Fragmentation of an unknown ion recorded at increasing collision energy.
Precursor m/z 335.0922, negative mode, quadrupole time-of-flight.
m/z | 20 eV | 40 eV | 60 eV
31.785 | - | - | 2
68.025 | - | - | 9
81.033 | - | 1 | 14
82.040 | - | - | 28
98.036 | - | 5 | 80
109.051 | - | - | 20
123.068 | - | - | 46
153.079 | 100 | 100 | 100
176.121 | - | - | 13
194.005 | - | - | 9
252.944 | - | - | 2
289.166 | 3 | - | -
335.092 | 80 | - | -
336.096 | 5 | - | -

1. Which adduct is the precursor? [M-H]-
2. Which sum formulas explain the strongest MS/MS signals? 153.079 C6H9N4O-, 123.068 C5H7N4-, 109.051 C4H5N4-, 98.036 C3H4N3O-, 82.040 C3H4N3-, 81.033 C5H5O-
3. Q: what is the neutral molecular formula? C15H17ClN4O3
4. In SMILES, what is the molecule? n1cn[nH]c1C1OCCC1NC(=O)Cc1ccc(Cl)c(OC)c1
5. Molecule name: 2-(4-chloro-3-methoxyphenyl)-N-[(2R,3S)-2-(1H-1,2,4-triazol-5-yl)oxolan-3-yl]acetamide
